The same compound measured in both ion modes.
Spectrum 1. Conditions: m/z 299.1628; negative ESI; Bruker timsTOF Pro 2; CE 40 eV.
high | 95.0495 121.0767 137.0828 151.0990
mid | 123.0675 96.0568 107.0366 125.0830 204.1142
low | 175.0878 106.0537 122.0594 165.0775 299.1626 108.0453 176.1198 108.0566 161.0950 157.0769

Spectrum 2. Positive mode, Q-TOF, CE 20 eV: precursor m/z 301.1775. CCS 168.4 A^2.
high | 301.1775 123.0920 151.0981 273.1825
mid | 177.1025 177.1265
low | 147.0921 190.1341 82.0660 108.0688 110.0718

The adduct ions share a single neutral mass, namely 300.1701 from 299.1628 as [M-H]-; 300.1702 from 301.1775 as [M+H]+.
Question: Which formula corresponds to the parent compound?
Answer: C15H20N6O
Question: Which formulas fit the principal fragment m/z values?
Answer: from the [M-H]- precursor, 151.0990 C7H11N4-; 137.0828 C6H9N4-; 123.0675 C5H7N4-; 121.0767 C7H9N2-; 96.0568 C4H6N3-
Question: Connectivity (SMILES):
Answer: CCc1cnccc1NC(=O)C1Cn2c(C)nnc2CN1C
